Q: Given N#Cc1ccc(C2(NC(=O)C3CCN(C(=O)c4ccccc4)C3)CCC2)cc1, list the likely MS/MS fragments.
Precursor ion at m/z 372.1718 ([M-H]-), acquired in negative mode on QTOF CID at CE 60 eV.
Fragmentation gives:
195.055:0.09  193.076:0.04  188.070:0.02  174.091:0.10  169.041:0.07  160.077:0.10  146.061:0.25  144.044:0.06  143.062:0.03  133.065:0.04  120.045:0.33  119.050:0.34  116.050:0.03  108.045:0.02  102.035:1.00  83.050:0.27  77.040:0.07
